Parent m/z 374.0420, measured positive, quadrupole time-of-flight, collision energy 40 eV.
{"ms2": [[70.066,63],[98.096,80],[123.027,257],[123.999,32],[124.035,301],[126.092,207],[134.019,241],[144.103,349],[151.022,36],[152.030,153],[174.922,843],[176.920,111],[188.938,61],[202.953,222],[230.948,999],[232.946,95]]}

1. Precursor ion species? [M+H]+
2. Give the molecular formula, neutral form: C15H20BrNO3S
3. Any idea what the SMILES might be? CC(CN(C(=O)CCCc1ccc(Br)s1)C1CC1)C(=O)O
4. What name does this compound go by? 3-[4-(5-bromothiophen-2-yl)-N-cyclopropylbutanamido]-2-methylpropanoic acid
